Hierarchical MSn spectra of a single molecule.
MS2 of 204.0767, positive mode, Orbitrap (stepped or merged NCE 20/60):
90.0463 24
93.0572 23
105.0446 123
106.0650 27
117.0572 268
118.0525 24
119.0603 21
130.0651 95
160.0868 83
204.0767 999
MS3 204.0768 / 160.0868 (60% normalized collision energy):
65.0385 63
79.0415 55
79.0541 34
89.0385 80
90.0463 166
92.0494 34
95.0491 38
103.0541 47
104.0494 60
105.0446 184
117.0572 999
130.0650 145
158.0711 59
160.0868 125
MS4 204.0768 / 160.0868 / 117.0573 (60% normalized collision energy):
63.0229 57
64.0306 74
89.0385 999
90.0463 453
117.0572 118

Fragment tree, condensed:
C10H10N3O2+, minus CO2 gives C9H10N3+, minus CH3N2 gives C8H7N+
Ion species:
[M+H]+
What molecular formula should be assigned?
C10H9N3O2
What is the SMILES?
c1(-c2cc(C(=O)O)n(C)n2)ccncc1
